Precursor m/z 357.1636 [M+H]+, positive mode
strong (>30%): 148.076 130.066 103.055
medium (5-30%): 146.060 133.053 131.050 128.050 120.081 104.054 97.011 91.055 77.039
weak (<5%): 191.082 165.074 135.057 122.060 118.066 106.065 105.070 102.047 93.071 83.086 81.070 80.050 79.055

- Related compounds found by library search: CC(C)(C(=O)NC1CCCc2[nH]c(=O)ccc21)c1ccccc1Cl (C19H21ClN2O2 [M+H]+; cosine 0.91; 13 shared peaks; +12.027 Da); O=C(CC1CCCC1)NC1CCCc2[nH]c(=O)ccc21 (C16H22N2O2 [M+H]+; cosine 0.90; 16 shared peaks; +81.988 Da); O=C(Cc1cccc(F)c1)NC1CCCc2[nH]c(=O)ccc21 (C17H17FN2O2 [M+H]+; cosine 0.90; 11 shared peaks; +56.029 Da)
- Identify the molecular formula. C20H24N2O2S
- Which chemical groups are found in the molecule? amide; pyridine; thiophene
- Title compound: N-(2-oxo-1,2,5,6,7,8-hexahydroquinolin-5-yl)-1-(thiophen-2-yl)cyclohexane-1-carboxamide
- Report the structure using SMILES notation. C1CCc2[nH]c(=O)ccc2C1NC(=O)C1(c2cccs2)CCCCC1
- Which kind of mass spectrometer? Bruker timsTOF Pro 2
- Which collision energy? 60 eV
- CCS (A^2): 187.8
